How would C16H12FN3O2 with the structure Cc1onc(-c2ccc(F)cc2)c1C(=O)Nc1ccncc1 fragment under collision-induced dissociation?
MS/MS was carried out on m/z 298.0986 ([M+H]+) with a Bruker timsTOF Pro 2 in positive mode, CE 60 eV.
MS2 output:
over 30% at m/z 134.040 [C8H5FN+],95.029 [C6H4F+],95.060 [C5H7N2+],107.029.
5 to 30% at m/z 162.035 [C9H5FNO+],121.040 [C6H5N2O+],75.023 [C6H3+],96.044.
CCS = 168.1
